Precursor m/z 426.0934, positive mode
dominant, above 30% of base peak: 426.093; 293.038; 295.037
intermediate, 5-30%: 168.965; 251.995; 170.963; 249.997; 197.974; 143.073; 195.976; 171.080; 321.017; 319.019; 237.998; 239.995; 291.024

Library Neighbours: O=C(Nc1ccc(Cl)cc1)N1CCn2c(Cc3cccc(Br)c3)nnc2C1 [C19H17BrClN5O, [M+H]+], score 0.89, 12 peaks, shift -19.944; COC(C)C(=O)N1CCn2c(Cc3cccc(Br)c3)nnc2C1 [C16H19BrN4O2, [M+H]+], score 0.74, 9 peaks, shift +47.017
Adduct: [M+H]+
Formula: C20H20BrN5O
Precursor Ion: C20H21BrN5O+
Fragments: 319.019 C13H12BrN4O+; 293.038 C12H14BrN4+; 249.997 C10H9BrN3+; 237.998 C9H9BrN3+; 168.965 C7H6Br+
Smiles: Cc1ccccc1NC(=O)N1CCn2c(Cc3cccc(Br)c3)nnc2C1
Instrument: Bruker timsTOF Pro 2
Collision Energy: 20/40/60 eV combined
Ccs: 198.2
